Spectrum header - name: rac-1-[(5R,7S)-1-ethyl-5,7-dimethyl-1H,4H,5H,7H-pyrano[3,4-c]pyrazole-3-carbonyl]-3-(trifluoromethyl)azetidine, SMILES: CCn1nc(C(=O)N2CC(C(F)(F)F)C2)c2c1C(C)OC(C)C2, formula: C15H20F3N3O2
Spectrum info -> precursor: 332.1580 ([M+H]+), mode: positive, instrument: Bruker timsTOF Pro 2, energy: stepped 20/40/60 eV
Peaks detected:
+++ 30-100%: m/z 163.087	207.114 [C11H15N2O2+]
++ 5-30%: m/z 135.056	332.158 [C15H21F3N3O2+]
CCS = 173.6
